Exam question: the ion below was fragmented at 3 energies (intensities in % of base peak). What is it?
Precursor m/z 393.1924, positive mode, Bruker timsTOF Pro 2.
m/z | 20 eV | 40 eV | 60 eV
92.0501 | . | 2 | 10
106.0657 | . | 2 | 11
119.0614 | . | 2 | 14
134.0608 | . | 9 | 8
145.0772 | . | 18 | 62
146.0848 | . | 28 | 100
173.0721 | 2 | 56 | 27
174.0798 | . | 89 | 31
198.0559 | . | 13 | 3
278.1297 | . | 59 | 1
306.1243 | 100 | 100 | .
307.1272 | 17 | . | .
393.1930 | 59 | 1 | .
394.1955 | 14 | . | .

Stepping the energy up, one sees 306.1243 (C18H16N3O2+) lose its lead to 146.0848 (C9H10N2+).
Adduct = [M+H]+
Fragments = 306.1243 C18H16N3O2+; 278.1297 C17H16N3O+; 198.0559 C12H8NO2+; 174.0798 C10H10N2O+; 173.0721 C10H9N2O+; 146.0848 C9H10N2+; 145.0772 C9H9N2+; 119.0614 C7H7N2+
Formula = C22H24N4O3
Name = 9-methyl-2-({[2-methyl-3-(morpholine-4-carbonyl)phenyl]amino}methyl)-4H-pyrido[1,2-a]pyrimidin-4-one
Smiles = Cc1c(NCc2cc(=O)n3cccc(C)c3n2)cccc1C(=O)N1CCOCC1
